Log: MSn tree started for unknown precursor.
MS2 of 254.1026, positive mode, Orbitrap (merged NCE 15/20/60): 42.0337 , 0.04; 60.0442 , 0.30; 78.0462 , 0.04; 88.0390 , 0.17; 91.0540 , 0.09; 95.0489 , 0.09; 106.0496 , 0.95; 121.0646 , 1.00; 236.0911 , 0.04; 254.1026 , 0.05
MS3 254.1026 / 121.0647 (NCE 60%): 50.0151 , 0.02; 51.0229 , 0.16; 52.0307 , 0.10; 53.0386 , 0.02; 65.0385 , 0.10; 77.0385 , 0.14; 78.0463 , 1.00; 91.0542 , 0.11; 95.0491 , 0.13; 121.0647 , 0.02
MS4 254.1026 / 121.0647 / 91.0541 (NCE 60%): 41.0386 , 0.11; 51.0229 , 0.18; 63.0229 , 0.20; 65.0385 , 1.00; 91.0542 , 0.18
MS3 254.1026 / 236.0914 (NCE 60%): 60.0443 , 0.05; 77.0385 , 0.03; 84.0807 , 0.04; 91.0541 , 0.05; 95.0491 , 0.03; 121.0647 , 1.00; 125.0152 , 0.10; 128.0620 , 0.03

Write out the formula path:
C12H16NO5+, minus C4H7NO4 gives C8H9O+, minus CH2O gives C7H7+
C12H16NO5+, minus H2O gives C12H14NO4+
- PRECURSOR_TYPE: [M+H]+
- What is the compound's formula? C12H15NO5
- Compound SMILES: COc1ccc(CC(=O)NC(CO)C(=O)O)cc1
